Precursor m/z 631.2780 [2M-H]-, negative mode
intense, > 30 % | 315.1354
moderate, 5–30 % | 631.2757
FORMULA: C17H20N2O4
INSTRUMENT: Bruker timsTOF Pro 2
COLLISION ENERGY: 20 eV
CCS: 258.3
